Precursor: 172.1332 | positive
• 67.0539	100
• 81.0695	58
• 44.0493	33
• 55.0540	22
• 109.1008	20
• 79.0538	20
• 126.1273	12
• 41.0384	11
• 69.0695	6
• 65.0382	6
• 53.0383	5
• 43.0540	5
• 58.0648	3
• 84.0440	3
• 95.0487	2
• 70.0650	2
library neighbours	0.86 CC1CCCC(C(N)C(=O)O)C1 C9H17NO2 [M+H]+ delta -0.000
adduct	[M+H]+
candidate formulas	C9H17NO2 (0.0 ppm)
formula	C9H17NO2
precursor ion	C9H18NO2+
fragments	81.0695 C6H9+, 67.0539 C5H7+, 44.0493 C2H6N+
name	2-amino-2-cyclohexylpropanoic acid
smiles	CC(N)(C(=O)O)C1CCCCC1
instrument	Orbitrap ID-X
collision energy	NCE 60%
